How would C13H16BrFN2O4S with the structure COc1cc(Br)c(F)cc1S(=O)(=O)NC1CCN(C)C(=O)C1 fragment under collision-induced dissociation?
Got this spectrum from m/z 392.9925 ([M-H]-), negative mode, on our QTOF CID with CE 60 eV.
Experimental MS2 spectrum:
63.9618	6	O2S-
64.9699	3	HO2S-
77.9653	43	NO2S-
78.9185	100	Br-
125.0742	5
202.9364	16
203.9204	5
281.9234	2
281.9283	10
CCS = 176.7
